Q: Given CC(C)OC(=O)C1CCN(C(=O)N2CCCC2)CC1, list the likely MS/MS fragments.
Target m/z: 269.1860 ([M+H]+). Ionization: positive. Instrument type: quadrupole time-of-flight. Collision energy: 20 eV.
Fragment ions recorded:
{98.061  100, 112.076  18, 128.072  15, 156.066  18, 170.118  9, 198.113  55, 269.186  57}
